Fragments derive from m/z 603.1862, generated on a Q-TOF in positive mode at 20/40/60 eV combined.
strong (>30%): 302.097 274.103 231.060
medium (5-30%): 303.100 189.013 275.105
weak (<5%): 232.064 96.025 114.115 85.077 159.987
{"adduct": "[2M+H]+", "formula": "C12H16FN3O3S", "fragments": "302.097 C12H17FN3O3S+", "smiles": "CCC1C(=O)NCCCN1S(=O)(=O)c1cncc(F)c1"}
